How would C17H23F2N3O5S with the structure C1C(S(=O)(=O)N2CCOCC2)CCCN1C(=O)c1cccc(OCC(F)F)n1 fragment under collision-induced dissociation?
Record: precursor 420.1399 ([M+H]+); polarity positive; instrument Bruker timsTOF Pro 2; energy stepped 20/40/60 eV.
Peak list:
93.0214:9[C5H3NO+] 94.0292:13[C5H4NO+] 158.0418:100[C7H6F2NO+] 176.0525:8 186.0365:26[C8H6F2NO2+] 269.1099:52[C13H15F2N2O2+] 333.0720:9[C13H15F2N2O4S+] 420.1405:50[C17H24F2N3O5S+]
